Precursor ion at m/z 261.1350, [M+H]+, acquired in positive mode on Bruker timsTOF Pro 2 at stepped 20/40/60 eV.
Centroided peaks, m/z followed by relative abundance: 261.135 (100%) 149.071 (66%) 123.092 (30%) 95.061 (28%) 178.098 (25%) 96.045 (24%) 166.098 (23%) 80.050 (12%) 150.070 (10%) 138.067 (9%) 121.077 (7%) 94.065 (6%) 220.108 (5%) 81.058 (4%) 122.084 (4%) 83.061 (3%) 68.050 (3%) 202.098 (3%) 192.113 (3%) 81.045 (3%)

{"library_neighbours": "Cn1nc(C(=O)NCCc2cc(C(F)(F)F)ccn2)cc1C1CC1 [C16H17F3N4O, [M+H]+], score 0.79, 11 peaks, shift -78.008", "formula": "C13H16N4O2", "fragments": "178.098 C9H12N3O+, 166.098 C8H12N3O+, 149.071 C8H9N2O+, 138.067 C6H8N3O+, 123.092 C7H11N2+, 96.045 C5H6NO+, 95.061 C5H7N2+, 80.050 C5H6N+", "name": "5-cyclopropyl-1-methyl-N-[(3-methyl-1,2-oxazol-5-yl)methyl]-1H-pyrazole-3-carboxamide", "smiles": "Cc1cc(CNC(=O)c2cc(C3CC3)n(C)n2)on1"}
